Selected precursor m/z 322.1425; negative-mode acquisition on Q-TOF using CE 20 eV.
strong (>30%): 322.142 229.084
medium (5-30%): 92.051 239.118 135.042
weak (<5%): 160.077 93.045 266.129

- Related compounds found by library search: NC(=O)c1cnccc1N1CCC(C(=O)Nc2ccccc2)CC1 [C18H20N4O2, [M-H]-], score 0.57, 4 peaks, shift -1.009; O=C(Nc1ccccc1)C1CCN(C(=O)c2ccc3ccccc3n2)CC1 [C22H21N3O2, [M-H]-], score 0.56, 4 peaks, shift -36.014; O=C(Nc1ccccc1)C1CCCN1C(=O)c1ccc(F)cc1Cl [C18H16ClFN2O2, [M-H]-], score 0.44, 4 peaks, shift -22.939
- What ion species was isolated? [M-H]-
- Candidate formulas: C18H20F3NO (+0.2 ppm), C16H17N7O (+1.0 ppm), C8H21F4N7S (-5.4 ppm), C16H22FN3OS (+9.3 ppm); 35 CHNOPSFCl formulas within 10 ppm
- What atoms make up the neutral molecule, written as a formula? C16H17N7O
- Proposed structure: O=C(Nc1ccccc1)C1CCCN(c2ccc3nnnn3n2)C1
